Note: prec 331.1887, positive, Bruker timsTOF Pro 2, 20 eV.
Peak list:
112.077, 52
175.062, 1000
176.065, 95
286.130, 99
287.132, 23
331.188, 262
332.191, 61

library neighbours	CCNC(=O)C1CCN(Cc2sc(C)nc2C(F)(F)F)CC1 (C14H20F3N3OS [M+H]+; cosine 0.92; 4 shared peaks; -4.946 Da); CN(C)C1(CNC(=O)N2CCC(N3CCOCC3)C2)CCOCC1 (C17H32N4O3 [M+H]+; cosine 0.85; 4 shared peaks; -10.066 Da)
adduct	[M+H]+
neutral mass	330.1804
candidate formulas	C16H22N6O2 (+3.0 ppm), C12H28ClFN4O3 (-6.0 ppm), C10H27ClN6O4 (+9.7 ppm); 36 CHNOPSFCl formulas within 10 ppm
formula	C16H22N6O2
smiles	c1(C)ccn2c(NC(=O)C3CCN(C(=O)N(C)C)CC3)nnc2c1
